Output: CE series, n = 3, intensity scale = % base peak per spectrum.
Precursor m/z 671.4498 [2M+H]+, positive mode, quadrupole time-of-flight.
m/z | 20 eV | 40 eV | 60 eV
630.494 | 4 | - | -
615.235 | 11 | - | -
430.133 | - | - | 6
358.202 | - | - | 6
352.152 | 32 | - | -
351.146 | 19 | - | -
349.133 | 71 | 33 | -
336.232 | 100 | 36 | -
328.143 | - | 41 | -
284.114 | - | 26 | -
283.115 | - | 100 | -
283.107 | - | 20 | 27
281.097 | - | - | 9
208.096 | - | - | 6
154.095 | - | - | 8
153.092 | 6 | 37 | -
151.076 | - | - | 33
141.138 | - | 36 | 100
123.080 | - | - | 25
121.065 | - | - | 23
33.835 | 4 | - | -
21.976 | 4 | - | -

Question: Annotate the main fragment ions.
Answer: 151.076 C9H11O2+, 141.138 C8H17N2+, 123.080 C8H11O+, 121.065 C8H9O+
Question: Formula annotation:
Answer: C18H29N3O3
Question: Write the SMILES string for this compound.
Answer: COCCC(NC(=O)N1CCN2CCCCC2C1)c1ccc(C)o1
